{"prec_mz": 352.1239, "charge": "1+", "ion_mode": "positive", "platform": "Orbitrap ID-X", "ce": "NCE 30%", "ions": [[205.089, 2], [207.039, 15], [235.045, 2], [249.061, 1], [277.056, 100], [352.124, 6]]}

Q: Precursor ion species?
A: [M+H]+
Q: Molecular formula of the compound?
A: C15H18FN5O2S
Q: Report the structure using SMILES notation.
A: COCCNC(=O)CSc1nnc2n1CCN2c1ccc(F)cc1
